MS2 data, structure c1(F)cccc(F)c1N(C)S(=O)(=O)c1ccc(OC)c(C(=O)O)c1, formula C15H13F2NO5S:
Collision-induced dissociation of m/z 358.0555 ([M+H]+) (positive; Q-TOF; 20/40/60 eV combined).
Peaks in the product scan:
strong (>30%): 142.0470 [C7H6F2N+] 143.0544 151.0397 215.0013 [C8H7O5S+]
medium (5-30%): 95.0495 [C6H7O+] 108.0212 136.0161 167.0353
CCS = 167.7
